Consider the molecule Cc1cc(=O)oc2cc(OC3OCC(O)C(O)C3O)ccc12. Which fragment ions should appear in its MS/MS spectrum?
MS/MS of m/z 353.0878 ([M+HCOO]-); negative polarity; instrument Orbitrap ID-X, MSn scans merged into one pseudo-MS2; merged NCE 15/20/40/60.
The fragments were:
# BIG PEAKS [> 30 %]
175.0395 [C10H7O3-]
# MID-SIZE PEAKS [5–30 %]
133.0295 [C8H5O2-] 44.9976 [CHO2-] 119.0503 [C8H7O-] 131.0503 [C9H7O-] 147.0452 [C9H7O2-] 89.0397
# SMALL PEAKS [≤ 5 %]
65.0032 [C4HO-] 41.0031 [C2HO-] 123.0453 77.0397 105.0347
